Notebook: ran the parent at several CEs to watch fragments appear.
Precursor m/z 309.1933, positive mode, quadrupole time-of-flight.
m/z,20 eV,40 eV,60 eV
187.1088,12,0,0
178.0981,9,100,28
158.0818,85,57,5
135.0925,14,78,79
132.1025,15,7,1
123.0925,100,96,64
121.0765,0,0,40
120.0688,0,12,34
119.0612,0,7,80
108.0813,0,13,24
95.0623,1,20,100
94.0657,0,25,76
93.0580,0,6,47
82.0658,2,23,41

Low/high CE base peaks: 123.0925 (C7H11N2+) / 95.0623 (C5H7N2+).
Which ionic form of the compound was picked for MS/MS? [M+H]+. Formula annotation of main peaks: 187.1088 C8H15N2O3+; 178.0981 C9H12N3O+; 158.0818 C7H12NO3+; 135.0925 C8H11N2+; 132.1025 C6H14NO2+; 123.0925 C7H11N2+; 121.0765 C7H9N2+; 120.0688 C7H8N2+. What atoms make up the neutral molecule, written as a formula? C15H24N4O3. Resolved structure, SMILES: COC1CC(CO)N(C(=O)NCc2c(C3CC3)cnn2C)C1.
